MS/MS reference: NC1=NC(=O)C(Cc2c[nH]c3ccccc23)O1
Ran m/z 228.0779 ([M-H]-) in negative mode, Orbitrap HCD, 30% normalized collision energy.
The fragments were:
41.014	83
41.998	92
99.020	53
116.051	15
142.066	79
143.061	9
157.077	8
158.061	82
185.072	100
186.056	6
200.082	4
228.077	38
